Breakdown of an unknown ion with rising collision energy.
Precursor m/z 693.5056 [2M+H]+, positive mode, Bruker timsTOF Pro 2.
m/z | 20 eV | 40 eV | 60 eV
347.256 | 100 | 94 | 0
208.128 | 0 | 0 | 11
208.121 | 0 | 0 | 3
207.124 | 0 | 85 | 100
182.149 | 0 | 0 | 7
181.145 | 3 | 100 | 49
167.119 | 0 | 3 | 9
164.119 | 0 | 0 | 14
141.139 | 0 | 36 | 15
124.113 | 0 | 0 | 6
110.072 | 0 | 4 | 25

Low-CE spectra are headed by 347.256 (C18H31N6O+); high-CE spectra are headed by 207.124 (C10H15N4O+).
Q: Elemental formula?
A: C18H30N6O
Q: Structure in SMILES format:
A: CC(C)C(NC(=O)NC1CCN(C2CC2)CC1)c1nnc2n1CCC2
